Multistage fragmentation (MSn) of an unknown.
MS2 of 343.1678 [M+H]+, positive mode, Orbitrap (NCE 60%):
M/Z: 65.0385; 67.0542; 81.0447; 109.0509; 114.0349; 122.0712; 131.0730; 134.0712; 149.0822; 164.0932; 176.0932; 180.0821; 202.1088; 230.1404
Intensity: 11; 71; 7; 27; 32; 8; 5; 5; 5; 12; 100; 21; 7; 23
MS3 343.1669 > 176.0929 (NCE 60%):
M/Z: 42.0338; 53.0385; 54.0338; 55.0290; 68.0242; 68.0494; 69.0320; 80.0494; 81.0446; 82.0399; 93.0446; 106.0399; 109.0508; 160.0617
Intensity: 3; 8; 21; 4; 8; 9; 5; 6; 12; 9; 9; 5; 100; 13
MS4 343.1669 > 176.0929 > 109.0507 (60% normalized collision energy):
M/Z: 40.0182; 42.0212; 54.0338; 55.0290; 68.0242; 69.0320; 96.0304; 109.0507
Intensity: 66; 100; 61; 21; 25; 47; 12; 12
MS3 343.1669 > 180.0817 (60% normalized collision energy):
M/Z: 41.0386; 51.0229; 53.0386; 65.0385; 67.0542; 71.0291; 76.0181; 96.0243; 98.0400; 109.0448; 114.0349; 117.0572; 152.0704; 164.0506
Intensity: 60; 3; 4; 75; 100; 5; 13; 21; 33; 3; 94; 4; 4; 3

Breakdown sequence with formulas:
C17H20FN6O+ -(C9H10FNO)-> C8H10N5+
C17H20FN6O+ -(C7H9N5)-> C10H11FNO+
What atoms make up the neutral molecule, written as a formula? C17H19FN6O
Can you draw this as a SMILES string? Cc1nc2ncnn2c(N2CCC(COc3ccc(F)cn3)C2)c1C
What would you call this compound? 2-[(1-{5,6-dimethyl-[1,2,4]triazolo[1,5-a]pyrimidin-7-yl}pyrrolidin-3-yl)methoxy]-5-fluoropyridine
